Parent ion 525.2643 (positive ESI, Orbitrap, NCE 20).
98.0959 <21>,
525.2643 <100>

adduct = [M+H]+
candidate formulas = C27H36N6O3S (+0.1 ppm), C29H39F3O3S (-0.3 ppm), C24H37FN6O4S (-2.1 ppm); 148 CHNOPSFCl formulas within 5 ppm
formula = C27H36N6O3S
class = Benzenoids > Benzene and substituted derivatives > Benzenesulfonamides
smiles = Cc1cnc(Nc2ccc(OCCN3CCCC3)cc2)nc1Nc1cccc(S(=O)(=O)NC(C)(C)C)c1
name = Fedratinib
